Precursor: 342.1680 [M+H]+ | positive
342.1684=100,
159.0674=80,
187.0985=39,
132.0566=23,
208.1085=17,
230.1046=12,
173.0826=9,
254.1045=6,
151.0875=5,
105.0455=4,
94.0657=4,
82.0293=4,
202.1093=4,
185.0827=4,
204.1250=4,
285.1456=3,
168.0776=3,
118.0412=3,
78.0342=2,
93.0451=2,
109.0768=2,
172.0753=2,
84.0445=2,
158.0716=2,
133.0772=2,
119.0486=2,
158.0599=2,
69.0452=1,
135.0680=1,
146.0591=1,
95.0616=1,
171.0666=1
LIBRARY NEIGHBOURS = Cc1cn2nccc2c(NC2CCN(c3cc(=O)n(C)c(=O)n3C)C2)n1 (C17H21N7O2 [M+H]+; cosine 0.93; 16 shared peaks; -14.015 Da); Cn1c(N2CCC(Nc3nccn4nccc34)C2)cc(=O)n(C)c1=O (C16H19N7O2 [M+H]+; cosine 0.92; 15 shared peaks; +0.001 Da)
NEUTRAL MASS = 341.1600
CANDIDATE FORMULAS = C16H19N7O2 (+2.1 ppm), C14H29FNO3PS (+5.1 ppm), C17H28NO2PS (+8.5 ppm); 45 CHNOPSFCl formulas within 10 ppm
FORMULA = C16H19N7O2
GROUPS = pyrrolidine, pyrimidine
SMILES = c1(N2CCC(Nc3ncnn4cccc34)C2)cc(=O)n(C)c(=O)n1C
INSTRUMENT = Bruker timsTOF Pro 2
COLLISION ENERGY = stepped 20/40/60 eV
CCS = 180.8
